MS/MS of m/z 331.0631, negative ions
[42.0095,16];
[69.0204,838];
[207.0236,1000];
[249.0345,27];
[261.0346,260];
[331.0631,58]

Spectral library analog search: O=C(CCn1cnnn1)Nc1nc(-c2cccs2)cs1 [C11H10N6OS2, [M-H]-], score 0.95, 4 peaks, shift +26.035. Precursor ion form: [M-H]-. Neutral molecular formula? C13H12N6O3S. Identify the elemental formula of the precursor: C13H11N6O3S-. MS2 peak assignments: 261.0346 C12H9N2O3S-; 207.0236 C9H7N2O2S-; 69.0204 CHN4-. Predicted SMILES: COC(=O)c1ccc2nc(NC(=O)CCn3cnnn3)sc2c1. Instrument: Orbitrap ID-X. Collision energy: 30% (normalized).
